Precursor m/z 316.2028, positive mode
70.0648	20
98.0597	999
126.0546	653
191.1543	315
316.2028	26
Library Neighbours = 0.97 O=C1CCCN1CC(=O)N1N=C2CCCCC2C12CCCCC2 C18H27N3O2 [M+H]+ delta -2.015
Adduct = [M+H]+
Candidate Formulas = C10H27ClFN7O (+1.8 ppm), C16H30NO3P (-2.6 ppm), C18H25N3O2 (+2.7 ppm), C17H30ClNO2 (-3.1 ppm); 12 CHNOPSFCl formulas within 5 ppm
Formula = C18H25N3O2
Fragments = 191.1543 C12H19N2+; 126.0546 C6H8NO2+; 98.0597 C5H8NO+
Diagnostic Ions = 70.0648 = pyrrolinium (proline/pyrrolidine immonium)
Class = Piperazines
Smiles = Cc1cccc(C)c1N1CCN(C(=O)CN2CCCC2=O)CC1
Instrument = Orbitrap ID-X
Collision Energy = 30% (normalized)
